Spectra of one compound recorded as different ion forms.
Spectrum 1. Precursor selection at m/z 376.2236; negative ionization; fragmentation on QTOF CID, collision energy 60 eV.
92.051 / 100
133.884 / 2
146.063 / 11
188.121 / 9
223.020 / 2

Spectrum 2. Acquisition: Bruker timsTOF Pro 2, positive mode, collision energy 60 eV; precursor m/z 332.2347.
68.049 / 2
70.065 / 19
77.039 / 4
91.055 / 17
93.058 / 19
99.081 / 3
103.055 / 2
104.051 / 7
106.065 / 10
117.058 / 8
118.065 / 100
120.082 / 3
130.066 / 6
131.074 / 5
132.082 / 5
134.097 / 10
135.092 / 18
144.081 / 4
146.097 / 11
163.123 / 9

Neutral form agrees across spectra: 331.2254 from 376.2236 as [M+HCOO]-, 331.2274 from 332.2347 as [M+H]+.
formula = C19H29N3O2
fragments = from the [M+HCOO]- precursor, 188.121 C11H14N3-, 146.063 C9H8NO-, 92.051 C6H6N-
smiles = C1(Nc2ccccc2)CCN(C(=O)C(C)NC(=O)CC(C)(C)C)C1
